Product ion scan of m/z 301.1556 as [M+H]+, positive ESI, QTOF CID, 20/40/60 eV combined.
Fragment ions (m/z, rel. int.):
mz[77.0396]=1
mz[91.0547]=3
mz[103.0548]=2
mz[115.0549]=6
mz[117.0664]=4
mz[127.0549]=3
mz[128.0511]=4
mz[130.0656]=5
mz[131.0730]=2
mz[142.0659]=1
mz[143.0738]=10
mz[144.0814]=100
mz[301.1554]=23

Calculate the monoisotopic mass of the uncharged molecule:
300.1474
Report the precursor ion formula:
C17H21N2O3+
Interpreted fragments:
144.0814 C10H10N+, 143.0738 C10H9N+, 130.0656 C9H8N+, 128.0511 C9H6N+, 127.0549 C10H7+, 115.0549 C9H7+
Annotate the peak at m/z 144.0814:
C10H10N+
Which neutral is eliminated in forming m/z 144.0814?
C7H11NO3
Which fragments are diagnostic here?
130.0656 = indolylmethyl (quinolinium)
What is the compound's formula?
C17H20N2O3
Total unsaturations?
9
Functional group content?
carboxylic acid, amide, benzene ring, indole, pyrrolidine
Compound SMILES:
Cc1cn(CC(=O)N2CCC(C)(C(=O)O)C2)c2ccccc12
Proper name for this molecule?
3-methyl-1-[2-(3-methyl-1H-indol-1-yl)acetyl]pyrrolidine-3-carboxylic acid
